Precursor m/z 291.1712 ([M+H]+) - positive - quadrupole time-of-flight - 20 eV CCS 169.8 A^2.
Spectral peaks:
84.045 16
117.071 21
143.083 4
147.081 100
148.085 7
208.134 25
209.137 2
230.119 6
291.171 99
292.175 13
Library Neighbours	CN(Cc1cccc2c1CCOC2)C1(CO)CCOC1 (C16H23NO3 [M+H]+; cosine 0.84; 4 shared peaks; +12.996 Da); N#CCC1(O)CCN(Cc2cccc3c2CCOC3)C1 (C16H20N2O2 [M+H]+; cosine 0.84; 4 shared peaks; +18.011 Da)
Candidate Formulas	C13H23FN2O4 (-0.9 ppm), C16H22N2O3 (+3.0 ppm), C10H23N6O2P (+6.6 ppm), C9H19FN8O2 (+8.4 ppm), C13H26N2O3S (-8.6 ppm); 15 CHNOPSFCl formulas within 10 ppm
Formula	C16H22N2O3
Smiles	NC(=O)CC1CN(Cc2cccc3c2CCOC3)CCO1
